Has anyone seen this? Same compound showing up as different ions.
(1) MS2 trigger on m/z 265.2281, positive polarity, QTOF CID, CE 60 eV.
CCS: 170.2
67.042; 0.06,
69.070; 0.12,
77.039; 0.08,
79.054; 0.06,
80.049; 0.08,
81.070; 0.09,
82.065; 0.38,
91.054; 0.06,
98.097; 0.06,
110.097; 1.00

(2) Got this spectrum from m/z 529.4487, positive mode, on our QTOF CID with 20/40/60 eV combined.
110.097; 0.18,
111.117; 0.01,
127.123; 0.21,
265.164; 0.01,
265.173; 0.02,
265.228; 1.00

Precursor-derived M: 264.2208 from 265.2281 as [M+H]+, 264.2207 from 529.4487 as [2M+H]+.
So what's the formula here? C16H28N2O. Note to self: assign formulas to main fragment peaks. from the [M+H]+ precursor, 110.097 C7H12N+, 82.065 C5H8N+, 81.070 C6H9+, 77.039 C6H5+, 69.070 C5H9+. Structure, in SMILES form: O=C(CC1CCCCCC1)N1CCC2(CCCN2)C1.
